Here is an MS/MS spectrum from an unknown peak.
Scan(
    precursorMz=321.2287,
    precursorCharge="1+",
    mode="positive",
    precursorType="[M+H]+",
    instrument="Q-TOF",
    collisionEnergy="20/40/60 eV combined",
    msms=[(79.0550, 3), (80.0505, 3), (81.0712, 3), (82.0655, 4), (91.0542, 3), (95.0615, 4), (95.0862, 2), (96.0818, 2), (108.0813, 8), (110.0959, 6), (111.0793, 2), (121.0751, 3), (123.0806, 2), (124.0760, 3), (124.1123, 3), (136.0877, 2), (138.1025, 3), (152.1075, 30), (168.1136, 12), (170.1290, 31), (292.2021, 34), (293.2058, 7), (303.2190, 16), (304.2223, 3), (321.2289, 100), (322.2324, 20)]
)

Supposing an [M+H]+ ion, M works out to 321.2287 - 1.0073 = 320.2214 Da.
Formula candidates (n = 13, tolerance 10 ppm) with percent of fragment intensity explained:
C17H28N4O2 +0.6 ppm, 84%
C10H28N10S -1.5 ppm, 56%
C15H33N2O3P -4.5 ppm, 55%
C10H25FN10O +5.4 ppm, 83%
C13H24N10 +9.0 ppm, 63%
Fragment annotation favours C17H28N4O2, with a +0.6 ppm error and RDBE of 6.
Reading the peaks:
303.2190 C17H27N4O+, loss of water (H2O)
292.2021 C16H26N3O2+, loss of CH3N
170.1290 C8H16N3O+, loss of C9H13NO
168.1136 C8H14N3O+, loss of C9H15NO
152.1075 C9H14NO+, loss of C8H15N3O
110.0959 C7H12N+, loss of C10H17N3O2
108.0813 C7H10N+, loss of C10H19N3O2
95.0615 C5H7N2+, loss of C12H22N2O2
82.0655 C5H8N+, loss of C12H21N3O2
Fragmentation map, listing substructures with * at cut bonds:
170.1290 *Nc1c(C)nn(CCOC)c1C
168.1136 *Nc1c(C)nn(CCOC)c1C
152.1075 *C(=O)C1CC1C1CCNCC1
110.0959 *CC(*)C1CCNCC1
Spectrum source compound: COCCn1nc(C)c(NC(=O)C2CC2C2CCNCC2)c1C, C17H28N4O2.
